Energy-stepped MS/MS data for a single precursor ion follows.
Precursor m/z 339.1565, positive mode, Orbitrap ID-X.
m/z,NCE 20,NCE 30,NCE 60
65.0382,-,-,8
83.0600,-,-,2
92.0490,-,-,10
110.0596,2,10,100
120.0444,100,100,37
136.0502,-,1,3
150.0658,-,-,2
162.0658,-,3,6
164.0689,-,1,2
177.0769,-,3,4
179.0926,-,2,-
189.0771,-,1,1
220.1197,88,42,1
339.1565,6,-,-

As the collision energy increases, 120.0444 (C7H6NO+) gives way to 110.0596 (C6H8NO+) as the dominant ion.
Anyone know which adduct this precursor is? [M+H]+
Annotated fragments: 220.1197 C10H14N5O+, 120.0444 C7H6NO+, 110.0596 C6H8NO+, 92.0490 C6H6N+
Determine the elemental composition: C17H18N6O2
Q: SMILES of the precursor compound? Cc1noc2ncnc(N3CCN(C(=O)Cc4ccccn4)CC3)c12
